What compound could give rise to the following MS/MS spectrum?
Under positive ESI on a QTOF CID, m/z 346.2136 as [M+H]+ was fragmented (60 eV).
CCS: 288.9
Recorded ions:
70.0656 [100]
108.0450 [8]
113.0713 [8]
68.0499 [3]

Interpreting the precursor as [M+H]+ gives M = 346.2136 - 1.0073, i.e. 345.2063 Da.
Elemental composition C19H27N3O3 (+3.1 ppm, RDBE 8), picked from 26 formulas within 10 ppm.
Candidate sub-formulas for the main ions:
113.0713 C5H9N2O+, loss of C14H19NO2
108.0450 C6H6NO+, loss of C13H22N2O2
70.0656 C4H8N+, loss of C15H20N2O3; pyrrolinium (proline/pyrrolidine immonium)
68.0499 C4H6N+, loss of C15H22N2O3
Everything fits NC(=O)N1CCCC1C(=O)Nc1ccc(OCC2CCCCC2)cc1, a C19H27N3O3 molecule.
